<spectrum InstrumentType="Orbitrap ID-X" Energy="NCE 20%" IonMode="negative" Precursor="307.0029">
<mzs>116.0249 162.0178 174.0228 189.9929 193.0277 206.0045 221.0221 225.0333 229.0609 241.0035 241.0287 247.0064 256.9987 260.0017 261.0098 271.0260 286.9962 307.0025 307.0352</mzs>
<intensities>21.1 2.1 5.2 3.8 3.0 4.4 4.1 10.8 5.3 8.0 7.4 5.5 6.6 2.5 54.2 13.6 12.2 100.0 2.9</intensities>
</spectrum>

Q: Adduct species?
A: [M-H]-
Q: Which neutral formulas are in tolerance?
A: C7H7Cl2FN8O (-0.7 ppm), C9H10Cl2F4N2O (-1.5 ppm), C12H6ClFN4O3 (-3.5 ppm), C7H8F4N2O5S (+3.8 ppm); 42 CHNOPSFCl formulas within 5 ppm
Q: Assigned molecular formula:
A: C12H6ClFN4O3
Q: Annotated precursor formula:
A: C12H5ClFN4O3-
Q: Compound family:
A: Organoheterocyclic compounds > Benzoxadiazoles
Q: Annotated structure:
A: O=[N+]([O-])c1c(Nc2cc(F)cc(Cl)c2)ccc2nonc12
